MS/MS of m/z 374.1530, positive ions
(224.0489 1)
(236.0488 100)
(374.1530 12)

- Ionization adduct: [M+H]+
- Predicted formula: C19H23N3O3S
- Molecular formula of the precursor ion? C19H24N3O3S+
- Report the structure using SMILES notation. CS(=O)(=O)c1ccc2ncnc(N3CC4(CCOCC4)C3C3CC3)c2c1
- Annotated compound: 4-{1-cyclopropyl-7-oxa-2-azaspiro[3.5]nonan-2-yl}-6-methanesulfonylquinazoline
- Instrument: Orbitrap ID-X
- Which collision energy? NCE 20%
